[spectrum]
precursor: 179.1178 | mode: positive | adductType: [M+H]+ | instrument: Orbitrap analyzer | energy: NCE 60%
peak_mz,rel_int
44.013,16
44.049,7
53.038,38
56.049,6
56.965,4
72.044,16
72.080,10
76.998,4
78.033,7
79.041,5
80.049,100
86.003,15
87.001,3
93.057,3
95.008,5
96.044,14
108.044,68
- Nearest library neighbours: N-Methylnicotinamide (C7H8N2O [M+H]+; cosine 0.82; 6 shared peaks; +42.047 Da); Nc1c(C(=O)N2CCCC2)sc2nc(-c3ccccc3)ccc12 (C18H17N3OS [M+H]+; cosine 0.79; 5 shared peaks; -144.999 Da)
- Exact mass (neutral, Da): 178.1106
- What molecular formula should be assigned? C10H14N2O
- What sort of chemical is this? Organoheterocyclic compounds > Pyridines and derivatives > Pyridinecarboxylic acids and derivatives
- What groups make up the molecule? amide, pyridine
- Identify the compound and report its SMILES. CCN(CC)C(=O)c1cccnc1
- Molecule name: Nikethamide
